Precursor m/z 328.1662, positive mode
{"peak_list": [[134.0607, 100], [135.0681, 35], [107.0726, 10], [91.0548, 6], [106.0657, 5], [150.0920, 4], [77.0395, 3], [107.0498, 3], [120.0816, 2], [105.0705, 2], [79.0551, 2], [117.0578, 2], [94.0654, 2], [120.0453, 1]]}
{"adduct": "[M+H]+", "candidate_formulas": "C18H21N3O3 (+1.9 ppm), C14H25F3NO2P (+4.4 ppm), C12H22N7O2P (+5.1 ppm), C16H18FN7 (-5.6 ppm), C14H27ClFNO4 (-7.2 ppm); 36 CHNOPSFCl formulas within 10 ppm", "formula": "C18H21N3O3", "fragments": "135.0681 C8H9NO+; 134.0607 C8H8NO+; 107.0726 C7H9N+; 106.0657 C7H8N+; 91.0548 C7H7+", "diagnostic_ions": "77.0395 = phenyl", "groups": "amide, methoxy, aniline nitrogen, benzene ring", "smiles": "COc1ccc(C)cc1NCCC(=O)Nc1ccc(C(N)=O)cc1", "instrument": "Bruker timsTOF Pro 2", "collision_energy": "60 eV", "ccs": "188.9"}
